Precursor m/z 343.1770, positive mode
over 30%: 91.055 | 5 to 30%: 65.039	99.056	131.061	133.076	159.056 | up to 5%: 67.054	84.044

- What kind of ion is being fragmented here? [M+H]+
- Formula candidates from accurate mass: C13H25F3N4OS (-1.2 ppm), C18H22N4O3 (+1.6 ppm), C10H27ClN8OS (-5.8 ppm); 49 CHNOPSFCl formulas within 10 ppm
- State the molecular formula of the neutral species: C18H22N4O3
- Fragment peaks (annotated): 159.056 C9H7N2O+; 133.076 C8H9N2+; 131.061 C8H7N2+; 99.056 C4H7N2O+; 91.055 C7H7+; 65.039 C5H5+
- Index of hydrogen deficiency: 10
- Deduced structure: Cc1ccc(-c2noc(NC3CCN(C4CCOCC4)C3=O)n2)cc1
- Instrument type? Bruker timsTOF Pro 2
- Collision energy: 60 eV
- CCS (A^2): 187.2
